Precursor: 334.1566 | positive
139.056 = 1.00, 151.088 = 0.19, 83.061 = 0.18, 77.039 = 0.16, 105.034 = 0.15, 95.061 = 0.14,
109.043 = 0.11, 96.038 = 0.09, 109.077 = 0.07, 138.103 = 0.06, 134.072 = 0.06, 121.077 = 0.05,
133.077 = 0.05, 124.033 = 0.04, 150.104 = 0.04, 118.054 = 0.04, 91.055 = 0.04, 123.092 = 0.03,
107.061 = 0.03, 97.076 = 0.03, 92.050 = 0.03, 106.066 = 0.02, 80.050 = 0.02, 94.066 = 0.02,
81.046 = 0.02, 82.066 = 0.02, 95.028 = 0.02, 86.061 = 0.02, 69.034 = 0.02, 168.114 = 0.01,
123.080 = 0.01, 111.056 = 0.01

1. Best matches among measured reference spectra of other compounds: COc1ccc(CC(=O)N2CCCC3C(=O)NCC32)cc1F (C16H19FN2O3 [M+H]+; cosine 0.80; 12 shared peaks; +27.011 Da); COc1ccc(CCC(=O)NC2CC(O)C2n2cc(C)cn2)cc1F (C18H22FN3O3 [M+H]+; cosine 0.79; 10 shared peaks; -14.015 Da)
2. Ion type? [M+H]+
3. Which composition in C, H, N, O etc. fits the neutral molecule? C17H20FN3O3
4. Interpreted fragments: 139.056 C8H8FO+, 109.043 C7H6F+, 83.061 C4H7N2+
5. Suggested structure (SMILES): COc1ccc(CC(=O)NC2CCOC2c2ccnn2C)cc1F
6. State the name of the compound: 2-(3-fluoro-4-methoxyphenyl)-N-[(2S,3S)-2-(1-methyl-1H-pyrazol-5-yl)oxolan-3-yl]acetamide
7. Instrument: Bruker timsTOF Pro 2
8. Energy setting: 60 eV
9. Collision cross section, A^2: 178.9
